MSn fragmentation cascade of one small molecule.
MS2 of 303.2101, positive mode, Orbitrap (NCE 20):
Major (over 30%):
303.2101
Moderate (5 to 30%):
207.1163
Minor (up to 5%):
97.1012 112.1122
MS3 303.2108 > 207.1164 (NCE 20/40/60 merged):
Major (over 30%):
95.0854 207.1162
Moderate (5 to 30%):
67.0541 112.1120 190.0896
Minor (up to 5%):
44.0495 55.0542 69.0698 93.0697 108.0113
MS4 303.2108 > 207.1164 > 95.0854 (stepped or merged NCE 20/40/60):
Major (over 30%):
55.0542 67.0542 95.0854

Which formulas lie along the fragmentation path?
C15H31N2O2S+ -(C7H12)-> C8H19N2O2S+ -(CH8N2O2S)-> C7H11+
ADDUCT: [M+H]+
FORMULA: C15H30N2O2S
SMILES: C(C)(NCC1CCCCC1NS(C)(=O)=O)C1CCCC1
